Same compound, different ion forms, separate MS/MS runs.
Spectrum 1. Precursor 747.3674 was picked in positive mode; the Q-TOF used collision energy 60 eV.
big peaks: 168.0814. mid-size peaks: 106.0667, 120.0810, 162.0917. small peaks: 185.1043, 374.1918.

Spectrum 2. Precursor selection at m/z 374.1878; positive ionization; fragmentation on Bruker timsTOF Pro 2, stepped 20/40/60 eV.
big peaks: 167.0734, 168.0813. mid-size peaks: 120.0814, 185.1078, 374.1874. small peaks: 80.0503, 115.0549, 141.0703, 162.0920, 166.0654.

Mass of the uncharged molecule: 373.1801 from 747.3674 as [2M+H]+, 373.1805 from 374.1878 as [M+H]+.
Which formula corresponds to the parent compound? C23H23N3O2. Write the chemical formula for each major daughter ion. from the [M+H]+ precursor, 185.1078 C12H13N2+, 168.0813 C12H10N+, 167.0734 C12H9N+, 120.0814 C8H10N+. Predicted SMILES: CC(=O)NC(Cc1ccccc1)C(=O)NC(c1ccccc1)c1cccnc1.
